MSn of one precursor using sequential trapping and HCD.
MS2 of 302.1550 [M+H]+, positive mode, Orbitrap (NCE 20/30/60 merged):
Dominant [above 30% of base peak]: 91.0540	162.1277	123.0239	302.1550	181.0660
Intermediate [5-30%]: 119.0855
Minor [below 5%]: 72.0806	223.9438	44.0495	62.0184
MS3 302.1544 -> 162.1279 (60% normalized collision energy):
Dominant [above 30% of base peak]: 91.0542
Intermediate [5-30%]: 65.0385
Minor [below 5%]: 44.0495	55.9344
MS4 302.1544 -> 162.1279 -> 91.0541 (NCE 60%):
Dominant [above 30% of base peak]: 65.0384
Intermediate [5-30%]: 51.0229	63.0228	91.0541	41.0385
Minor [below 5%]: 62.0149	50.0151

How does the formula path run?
C18H21FNO2+ -(C7H5FO2)-> C11H16N+ -(C4H9N)-> C7H7+
1. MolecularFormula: C18H20FNO2
2. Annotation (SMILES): CC(CN(C)Cc1ccccc1)OC(=O)c1ccc(F)cc1
